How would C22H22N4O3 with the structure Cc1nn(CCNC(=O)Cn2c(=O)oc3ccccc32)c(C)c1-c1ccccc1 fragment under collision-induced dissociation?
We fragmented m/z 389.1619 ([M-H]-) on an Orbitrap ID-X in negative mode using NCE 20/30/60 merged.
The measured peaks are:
strong (>30%): 120.0448 [C7H6NO-] 148.0397 [C8H6NO2-] 389.1618 [C22H21N4O3-]
medium (5-30%): 61.9878 118.0292 [C7H4NO-] 171.0919 [C11H11N2-]
weak (<5%): 92.0500 [C6H6N-] 134.0240 [C7H4NO2-] 173.0712 [C10H9N2O-]
